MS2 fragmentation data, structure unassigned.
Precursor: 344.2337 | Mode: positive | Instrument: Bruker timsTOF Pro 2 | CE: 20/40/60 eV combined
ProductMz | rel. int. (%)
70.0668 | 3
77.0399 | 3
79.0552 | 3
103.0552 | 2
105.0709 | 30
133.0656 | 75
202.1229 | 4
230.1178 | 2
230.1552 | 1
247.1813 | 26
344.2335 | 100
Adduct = [M+H]+
Formula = C20H29N3O2
Groups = amide; secondary amine; benzene ring; piperidine; pyrrolidine
Name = N-{[1-(2,3-dimethylbenzoyl)piperidin-3-yl]methyl}pyrrolidine-2-carboxamide
Smiles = Cc1cccc(C(=O)N2CCCC(CNC(=O)C3CCCN3)C2)c1C
